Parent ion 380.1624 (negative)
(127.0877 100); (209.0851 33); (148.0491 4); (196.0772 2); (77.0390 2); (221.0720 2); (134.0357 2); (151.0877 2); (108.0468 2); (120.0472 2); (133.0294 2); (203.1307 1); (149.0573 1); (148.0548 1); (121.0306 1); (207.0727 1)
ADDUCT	[M-H]-
CANDIDATE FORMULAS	C21H23N3O4 (+2.2 ppm), C13H27F4N3O3S (-3.3 ppm), C15H25F2N3O6 (-3.8 ppm), C12H26F3N3O7 (-6.8 ppm); 78 CHNOPSFCl formulas within 10 ppm
FORMULA	C21H23N3O4
SMILES	NC(=O)C1CCCN(Cc2ccc(NC(=O)c3ccc(C(=O)O)cc3)cc2)C1
INSTRUMENT	Bruker timsTOF Pro 2
COLLISION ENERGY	60 eV
CCS	189.4
